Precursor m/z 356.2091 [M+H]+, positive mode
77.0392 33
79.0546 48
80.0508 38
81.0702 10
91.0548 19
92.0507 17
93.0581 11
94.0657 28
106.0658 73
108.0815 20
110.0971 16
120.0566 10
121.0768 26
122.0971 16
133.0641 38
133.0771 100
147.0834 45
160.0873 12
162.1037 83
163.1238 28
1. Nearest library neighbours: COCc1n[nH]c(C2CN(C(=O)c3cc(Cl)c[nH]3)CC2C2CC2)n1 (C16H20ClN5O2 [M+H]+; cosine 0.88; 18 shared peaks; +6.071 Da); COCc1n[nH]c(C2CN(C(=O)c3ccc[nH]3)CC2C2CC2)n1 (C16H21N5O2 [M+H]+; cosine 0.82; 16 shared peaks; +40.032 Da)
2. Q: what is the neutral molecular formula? C19H25N5O2
3. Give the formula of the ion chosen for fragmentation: C19H26N5O2+
4. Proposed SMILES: COCc1n[nH]c(C2CN(C(=O)c3[nH]ccc3C3CC3)CC2C2CC2)n1
5. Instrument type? Bruker timsTOF Pro 2
6. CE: 60 eV
7. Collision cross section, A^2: 188.2
